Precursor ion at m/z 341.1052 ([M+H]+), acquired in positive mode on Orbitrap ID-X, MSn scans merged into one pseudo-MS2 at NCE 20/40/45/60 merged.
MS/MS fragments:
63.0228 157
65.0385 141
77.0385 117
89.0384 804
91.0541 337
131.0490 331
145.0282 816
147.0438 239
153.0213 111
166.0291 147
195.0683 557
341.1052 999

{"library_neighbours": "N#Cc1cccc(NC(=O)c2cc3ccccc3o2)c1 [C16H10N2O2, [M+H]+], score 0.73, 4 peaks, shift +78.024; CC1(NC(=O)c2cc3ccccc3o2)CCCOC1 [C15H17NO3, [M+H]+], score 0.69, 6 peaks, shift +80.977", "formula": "C19H17ClN2O2", "precursor_ion": "C19H18ClN2O2+", "fragments": "195.0683 C10H12ClN2+; 153.0213 C7H6ClN2+; 147.0438 C9H7O2+; 145.0282 C9H5O2+; 91.0541 C7H7+; 89.0384 C7H5+; 77.0385 C6H5+", "smiles": "O=C(Nc1cccc(Cl)c1N1CCCC1)c1cc2ccccc2o1"}
